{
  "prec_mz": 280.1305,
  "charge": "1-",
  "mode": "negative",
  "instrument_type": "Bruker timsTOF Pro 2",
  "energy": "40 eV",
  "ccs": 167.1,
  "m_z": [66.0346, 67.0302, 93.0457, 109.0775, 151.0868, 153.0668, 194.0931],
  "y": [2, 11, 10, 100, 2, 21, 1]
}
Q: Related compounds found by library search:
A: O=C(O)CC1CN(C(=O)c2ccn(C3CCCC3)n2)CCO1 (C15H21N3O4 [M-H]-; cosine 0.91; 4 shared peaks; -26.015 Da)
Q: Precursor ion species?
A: [M-H]-
Q: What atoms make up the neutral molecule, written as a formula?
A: C13H19N3O4
Q: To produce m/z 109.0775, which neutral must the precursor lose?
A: C7H9NO4
Q: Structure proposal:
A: CC(C)n1ccc(C(=O)N2CCOC(CC(=O)O)C2)n1
